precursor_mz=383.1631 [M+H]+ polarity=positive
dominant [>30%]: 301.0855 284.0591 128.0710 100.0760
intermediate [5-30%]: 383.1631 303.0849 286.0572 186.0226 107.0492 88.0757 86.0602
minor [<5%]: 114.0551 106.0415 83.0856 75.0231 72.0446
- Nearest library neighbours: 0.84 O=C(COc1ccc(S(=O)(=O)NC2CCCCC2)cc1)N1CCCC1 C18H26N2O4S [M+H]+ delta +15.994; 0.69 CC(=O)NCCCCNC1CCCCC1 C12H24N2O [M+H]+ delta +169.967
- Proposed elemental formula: C18H26N2O5S
- Formula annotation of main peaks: 301.0855 C12H17N2O5S+, 284.0591 C12H14NO5S+, 186.0226 C7H8NO3S+, 128.0710 C6H10NO2+, 107.0492 C7H7O+, 100.0760 C5H10NO+, 88.0757 C4H10NO+, 86.0602 C4H8NO+
- Output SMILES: O=C(COc1ccc(S(=O)(=O)NC2CCCCC2)cc1)N1CCOCC1
- Instrument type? Bruker timsTOF Pro 2
- Energy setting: stepped 20/40/60 eV
- CCS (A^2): 205.9
